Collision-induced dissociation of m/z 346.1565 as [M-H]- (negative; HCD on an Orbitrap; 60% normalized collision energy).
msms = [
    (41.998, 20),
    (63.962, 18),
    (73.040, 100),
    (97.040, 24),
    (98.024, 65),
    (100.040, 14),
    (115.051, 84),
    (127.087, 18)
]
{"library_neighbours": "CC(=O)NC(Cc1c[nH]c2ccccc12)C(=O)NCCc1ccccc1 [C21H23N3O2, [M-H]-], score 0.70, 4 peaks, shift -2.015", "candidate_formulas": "C15H27Cl2N5 (-1.7 ppm), C18H22FN3O3 (-2.1 ppm), C18H25ClF3N (+2.9 ppm), C11H22FN9OS (-4.1 ppm); 27 CHNOPSFCl formulas within 5 ppm", "formula": "C18H22FN3O3", "diagnostic_ions": "41.998 = cyanate", "smiles": "CC(=O)NC(Cc1c[nH]c2cc(F)ccc12)C(=O)N1CCC(CO)C1"}
